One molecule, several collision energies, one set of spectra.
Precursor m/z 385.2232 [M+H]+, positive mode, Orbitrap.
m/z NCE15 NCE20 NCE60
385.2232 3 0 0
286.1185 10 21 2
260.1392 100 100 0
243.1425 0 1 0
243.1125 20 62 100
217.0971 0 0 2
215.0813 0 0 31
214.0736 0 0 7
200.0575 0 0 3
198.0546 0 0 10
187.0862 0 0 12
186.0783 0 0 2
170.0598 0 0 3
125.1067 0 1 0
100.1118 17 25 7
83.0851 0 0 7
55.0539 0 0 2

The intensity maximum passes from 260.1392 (C14H18N3O2+) at low energy to 243.1125 (C14H15N2O2+) at high energy.
- what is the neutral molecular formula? C21H28N4O3
- Elucidated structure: CCOc1ccc(-c2ccc(=O)n(CCNC(=O)NC3CCCCC3)n2)cc1
